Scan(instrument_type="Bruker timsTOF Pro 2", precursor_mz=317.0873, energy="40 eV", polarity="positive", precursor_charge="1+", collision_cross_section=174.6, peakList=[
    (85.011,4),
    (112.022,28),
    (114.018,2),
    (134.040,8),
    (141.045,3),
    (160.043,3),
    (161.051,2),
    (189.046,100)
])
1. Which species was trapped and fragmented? [M+H]+
2. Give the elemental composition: C15H13FN4OS
3. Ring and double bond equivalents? 11
4. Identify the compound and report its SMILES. O=C(NCCc1cscn1)c1ccn(-c2ccccc2F)n1
